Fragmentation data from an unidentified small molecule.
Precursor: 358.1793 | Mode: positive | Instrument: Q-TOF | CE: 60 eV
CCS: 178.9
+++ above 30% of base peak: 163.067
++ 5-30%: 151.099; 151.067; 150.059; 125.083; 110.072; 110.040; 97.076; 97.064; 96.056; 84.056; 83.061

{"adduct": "[M+H]+", "formula": "C17H20FN7O", "smiles": "Cc1nnc2n1CC(C(=O)NCCc1nc3cc(F)ccc3[nH]1)N(C)C2"}
